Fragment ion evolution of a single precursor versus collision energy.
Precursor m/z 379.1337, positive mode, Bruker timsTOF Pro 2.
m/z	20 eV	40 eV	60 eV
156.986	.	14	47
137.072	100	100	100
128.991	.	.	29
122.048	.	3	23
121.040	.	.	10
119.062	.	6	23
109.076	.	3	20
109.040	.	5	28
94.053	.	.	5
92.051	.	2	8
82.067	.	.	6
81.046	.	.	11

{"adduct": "[M+H]+", "fragments": "156.986 C7H3ClFO+; 128.991 C6H3ClF+; 109.076 C6H9N2+", "formula": "C18H20ClFN4O2", "smiles": "C1CN(C(=O)c2ccc(Cl)cc2F)CCN1C(=O)c1cn[nH]c1C(C)C"}
